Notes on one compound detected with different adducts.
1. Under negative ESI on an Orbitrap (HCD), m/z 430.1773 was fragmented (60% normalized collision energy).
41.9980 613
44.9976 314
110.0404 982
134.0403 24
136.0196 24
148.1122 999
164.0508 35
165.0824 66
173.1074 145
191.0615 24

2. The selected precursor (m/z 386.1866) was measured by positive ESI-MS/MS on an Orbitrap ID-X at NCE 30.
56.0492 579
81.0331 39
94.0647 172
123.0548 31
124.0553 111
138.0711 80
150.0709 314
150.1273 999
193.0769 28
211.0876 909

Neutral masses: 385.1791 from 430.1773 as [M+HCOO]-, 385.1793 from 386.1866 as [M+H]+.
{"formula": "C21H24FN3O3", "fragments": "from the [M+H]+ precursor, 211.0876 C10H12FN2O2+, 150.1273 C10H16N+, 150.0709 C9H9FN+, 94.0647 C6H8N+, 56.0492 C3H6N+", "smiles": "C1(=O)OC(CNC(=O)Nc2ccc(C(C)(C)C)cc2)CN1c1ccc(F)cc1"}
